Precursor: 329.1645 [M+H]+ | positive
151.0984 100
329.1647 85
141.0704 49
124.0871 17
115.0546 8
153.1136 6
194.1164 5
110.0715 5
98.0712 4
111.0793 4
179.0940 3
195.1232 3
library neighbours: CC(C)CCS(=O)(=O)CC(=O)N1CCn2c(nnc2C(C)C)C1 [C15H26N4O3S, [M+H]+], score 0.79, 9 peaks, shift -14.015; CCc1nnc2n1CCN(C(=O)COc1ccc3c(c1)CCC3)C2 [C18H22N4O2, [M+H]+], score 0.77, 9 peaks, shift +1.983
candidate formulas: C14H24N4O3S (+1.0 ppm), C13H26ClFN2O4 (+2.2 ppm), C11H26Cl2N6O (+8.3 ppm); 41 CHNOPSFCl formulas within 10 ppm
formula: C14H24N4O3S
groups: amide, sulfone
name: 1-{3-ethyl-5H,6H,7H,8H-[1,2,4]triazolo[4,3-a]pyrazin-7-yl}-2-(3-methylbutanesulfonyl)ethan-1-one
smiles: CCc1nnc2n1CCN(C(=O)CS(=O)(=O)CCC(C)C)C2
instrument: Bruker timsTOF Pro 2
collision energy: stepped 20/40/60 eV
ccs: 176.7
